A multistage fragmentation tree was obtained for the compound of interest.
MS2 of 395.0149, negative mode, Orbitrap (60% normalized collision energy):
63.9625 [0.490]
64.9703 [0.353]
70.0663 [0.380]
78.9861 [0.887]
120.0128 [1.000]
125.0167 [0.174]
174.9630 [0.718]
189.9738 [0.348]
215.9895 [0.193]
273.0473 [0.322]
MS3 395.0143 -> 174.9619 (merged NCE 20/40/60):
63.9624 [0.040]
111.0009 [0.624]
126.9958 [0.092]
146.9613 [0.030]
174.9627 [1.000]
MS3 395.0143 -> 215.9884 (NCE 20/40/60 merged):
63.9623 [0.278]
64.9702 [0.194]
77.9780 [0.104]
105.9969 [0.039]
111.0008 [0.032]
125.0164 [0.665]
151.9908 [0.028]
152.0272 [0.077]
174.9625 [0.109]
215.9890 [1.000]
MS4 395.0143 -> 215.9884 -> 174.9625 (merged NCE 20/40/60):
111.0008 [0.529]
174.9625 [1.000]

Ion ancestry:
C13H16ClN2O6S2- -(C7H12N2O4S)-> C6H4ClO2S-
C13H16ClN2O6S2- -(C5H9NO4S)-> C8H7ClNO2S- -(C2H3N)-> C6H4ClO2S-
adduct	[M-H]-
formula	C13H17ClN2O6S2
smiles	CS(=O)(=O)N1CCCN(S(=O)(=O)c2cc(Cl)cc(C(=O)O)c2)CC1
